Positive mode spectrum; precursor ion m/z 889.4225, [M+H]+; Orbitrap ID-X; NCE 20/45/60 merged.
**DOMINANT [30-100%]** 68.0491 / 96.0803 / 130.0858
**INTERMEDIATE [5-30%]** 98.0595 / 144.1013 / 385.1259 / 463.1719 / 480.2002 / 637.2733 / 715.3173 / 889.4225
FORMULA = C49H54F2N8O6
SMILES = COC(=O)NC(C(=O)N1CC2(CC2)CC1c1ncc(-c2ccc3c(c2)C(F)(F)c2cc(-c4ccc5nc(C6C7CCC(C7)N6C(=O)C(NC(=O)OC)C(C)C)[nH]c5c4)ccc2-3)[nH]1)C(C)C
NAME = Ledipasvir
